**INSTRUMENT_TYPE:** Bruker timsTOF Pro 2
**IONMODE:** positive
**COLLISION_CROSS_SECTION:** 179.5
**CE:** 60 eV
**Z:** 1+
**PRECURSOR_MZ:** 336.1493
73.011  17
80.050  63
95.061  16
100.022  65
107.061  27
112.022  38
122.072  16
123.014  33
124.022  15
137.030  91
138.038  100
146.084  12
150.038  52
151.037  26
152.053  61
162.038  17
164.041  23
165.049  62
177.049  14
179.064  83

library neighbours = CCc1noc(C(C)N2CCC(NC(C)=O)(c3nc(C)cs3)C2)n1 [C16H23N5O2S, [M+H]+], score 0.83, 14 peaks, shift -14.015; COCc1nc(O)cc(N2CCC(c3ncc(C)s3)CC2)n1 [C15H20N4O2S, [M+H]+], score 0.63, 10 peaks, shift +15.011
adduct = [M+H]+
neutral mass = 335.1416
formula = C15H21N5O2S
groups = amide; tertiary amine; pyrrolidine; thiazole
smiles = CCc1nc(CN2CCC(NC(C)=O)(c3nc(C)cs3)C2)no1
